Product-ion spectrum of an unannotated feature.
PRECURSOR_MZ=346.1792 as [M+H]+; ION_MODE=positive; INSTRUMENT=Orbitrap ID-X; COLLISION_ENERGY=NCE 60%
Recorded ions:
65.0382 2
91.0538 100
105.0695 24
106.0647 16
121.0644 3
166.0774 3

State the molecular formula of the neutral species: C23H23NO2. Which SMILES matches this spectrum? C(c1ccccc1)N(Cc1ccccc1)C(=O)C(C)Oc1ccccc1.
